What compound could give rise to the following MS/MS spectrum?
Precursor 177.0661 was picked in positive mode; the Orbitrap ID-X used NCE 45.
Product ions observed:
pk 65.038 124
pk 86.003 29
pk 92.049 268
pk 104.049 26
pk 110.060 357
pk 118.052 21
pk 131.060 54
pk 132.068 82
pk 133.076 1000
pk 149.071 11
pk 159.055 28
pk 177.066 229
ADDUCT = [M+H]+
PRECURSOR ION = C9H9N2O2+
NEUTRAL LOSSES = CO2 (carbon dioxide) to 133.076; CH2O2 (formic acid (or H2O + CO)) to 131.060
FORMULA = C9H8N2O2
GROUPS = carboxylic acid; pyridine; imidazole
NAME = 5-Methylimidazo[1,2-a]pyridine-3-carboxylic acid
SMILES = Cc1cccc2ncc(C(=O)O)n12
